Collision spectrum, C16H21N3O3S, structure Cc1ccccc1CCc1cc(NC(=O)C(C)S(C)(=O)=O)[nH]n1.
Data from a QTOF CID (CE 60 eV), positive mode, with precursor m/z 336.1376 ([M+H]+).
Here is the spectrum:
MAJOR at m/z 96.056 [C4H6N3+], 105.070 [C8H9+].
MODERATE at m/z 77.039 [C6H5+], 79.054 [C6H7+], 97.063, 103.054 [C8H7+], 110.072 [C5H8N3+], 119.086 [C9H11+], 133.063, 144.081, 186.103 [C11H12N3+], 238.134 [C15H16N3+].
